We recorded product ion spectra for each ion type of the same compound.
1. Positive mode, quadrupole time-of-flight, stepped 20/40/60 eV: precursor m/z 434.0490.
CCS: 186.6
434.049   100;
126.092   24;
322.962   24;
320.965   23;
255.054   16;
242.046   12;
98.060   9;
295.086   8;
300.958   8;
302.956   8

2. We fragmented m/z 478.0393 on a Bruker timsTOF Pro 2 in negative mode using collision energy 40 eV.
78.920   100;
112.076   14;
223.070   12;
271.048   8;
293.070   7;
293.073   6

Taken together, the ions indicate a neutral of 433.0417 from 434.0490 as [M+H]+; 433.0411 from 478.0393 as [M+HCOO]-.
Molecular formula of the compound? C17H16BrF4N3O
Which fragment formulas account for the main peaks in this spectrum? from the [M+H]+ precursor, 320.965 C11H6BrF4N2+; 255.054 C12H7F4N2+; 242.046 C11H6F4N2+; 126.092 C7H12NO+; 98.060 C5H8NO+
Proposed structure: C1CC(NC(C)=O)CCN1c1cc(C(F)(F)F)nc2c(F)cc(Br)cc12
